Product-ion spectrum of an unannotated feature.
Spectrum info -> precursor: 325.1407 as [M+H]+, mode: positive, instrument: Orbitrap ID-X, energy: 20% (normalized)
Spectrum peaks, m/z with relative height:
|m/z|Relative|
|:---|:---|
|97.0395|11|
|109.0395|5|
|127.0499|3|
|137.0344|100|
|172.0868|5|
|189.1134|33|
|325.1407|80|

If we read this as [M+H]+, the neutral should be 325.1407 - 1.0073 = 324.1334 Da.
Within 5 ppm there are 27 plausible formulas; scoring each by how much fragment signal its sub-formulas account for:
C16H16N6O2 -0.2 ppm, 100%
C8H18ClFN10O -1.0 ppm, 100%
C13H17FN6O3 -3.7 ppm, 100%
Fragment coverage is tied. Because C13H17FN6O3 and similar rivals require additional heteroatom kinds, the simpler C16H16N6O2 is chosen (-0.2 ppm; RDBE 12).
Main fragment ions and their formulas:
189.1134 C10H13N4+, loss of C6H4N2O2
172.0868 C10H10N3+, loss of C6H7N3O2
137.0344 C6H5N2O2+, loss of C10H12N4
109.0395 C5H5N2O+, loss of C11H12N4O
97.0395 C4H5N2O+, loss of C12H12N4O
The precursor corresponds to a C16H16N6O2 species with structure Cn1nccc1-c1cncc(CNC(=O)Cn2ncccc2=O)c1.
